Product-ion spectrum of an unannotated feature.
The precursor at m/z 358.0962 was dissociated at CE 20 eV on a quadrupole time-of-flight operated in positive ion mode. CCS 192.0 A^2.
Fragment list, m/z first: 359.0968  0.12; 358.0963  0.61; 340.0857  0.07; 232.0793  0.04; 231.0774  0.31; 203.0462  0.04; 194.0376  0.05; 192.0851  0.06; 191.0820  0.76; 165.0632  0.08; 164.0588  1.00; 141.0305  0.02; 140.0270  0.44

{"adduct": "[M+H]+", "neutral_losses": "H2O (water) to 340.0857", "formula": "C18H16ClN3O3", "rdbe": "12", "groups": "lactam, aniline nitrogen, benzene ring, aryl chloride", "smiles": "O=C1COc2cc(NC3CCN(c4ccc(Cl)cc4)C3=O)ccc2N1"}
